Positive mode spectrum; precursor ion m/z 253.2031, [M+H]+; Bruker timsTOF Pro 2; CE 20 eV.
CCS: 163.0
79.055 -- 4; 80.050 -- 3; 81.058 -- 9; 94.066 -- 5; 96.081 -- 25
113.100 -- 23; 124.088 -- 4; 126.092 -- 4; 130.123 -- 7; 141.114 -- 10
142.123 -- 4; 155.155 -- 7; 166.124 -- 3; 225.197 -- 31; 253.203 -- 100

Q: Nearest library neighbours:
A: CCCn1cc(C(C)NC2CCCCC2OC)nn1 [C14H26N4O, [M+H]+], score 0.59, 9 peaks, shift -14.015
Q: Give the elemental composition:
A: C13H24N4O
Q: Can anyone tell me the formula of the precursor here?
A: C13H25N4O+
Q: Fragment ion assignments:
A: 141.114 C6H13N4+; 130.123 C7H16NO+; 96.081 C6H10N+; 94.066 C6H8N+; 81.058 C5H7N+
Q: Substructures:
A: secondary amine
Q: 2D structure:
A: N(Cc1cn(C(C)C)nn1)C(CC)C1CCCO1
